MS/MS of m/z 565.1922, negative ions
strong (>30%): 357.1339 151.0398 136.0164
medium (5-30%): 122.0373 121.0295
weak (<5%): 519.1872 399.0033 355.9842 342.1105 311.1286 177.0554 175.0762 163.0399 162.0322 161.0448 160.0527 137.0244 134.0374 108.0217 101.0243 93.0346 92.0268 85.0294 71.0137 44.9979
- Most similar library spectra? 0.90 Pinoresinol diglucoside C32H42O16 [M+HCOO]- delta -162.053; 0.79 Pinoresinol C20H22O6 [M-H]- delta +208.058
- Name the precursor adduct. [M+HCOO]-
- Formula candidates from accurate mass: C26H32O11 (-0.9 ppm), C13H30F5N8O6P (-1.2 ppm), C19H29FN6O10 (+2.1 ppm), C22H35Cl2FN6OS (-2.7 ppm); 210 CHNOPSFCl formulas within 5 ppm
- Elemental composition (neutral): C26H32O11
- Can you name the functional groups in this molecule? phenol; alcohol; methoxy; glycoside; benzene ring
- Connectivity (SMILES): COc1cc(C2OCC3C(c4ccc(OC5OC(CO)C(O)C(O)C5O)c(OC)c4)OCC23)ccc1O
- Chemical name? Epipinoresinol-4'-O-|A-D-glucoside
- MS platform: Orbitrap ID-X, MSn scans merged into one pseudo-MS2
- Collision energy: stepped or merged NCE 15/20/40/60
